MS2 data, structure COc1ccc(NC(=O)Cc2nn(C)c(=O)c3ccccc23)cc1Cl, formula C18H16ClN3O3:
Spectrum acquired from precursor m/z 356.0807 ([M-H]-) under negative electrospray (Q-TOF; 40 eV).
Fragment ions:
peak & m/z & RelativeIntensity \\
1 & 102.0356 & 94 \\
2 & 130.0522 & 4 \\
3 & 141.9967 & 4 \\
4 & 145.0766 & 2 \\
5 & 158.0496 & 100 \\
6 & 167.9860 & 9 \\
7 & 173.0717 & 53 \\
8 & 173.0778 & 11 \\
Collision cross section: 188.3
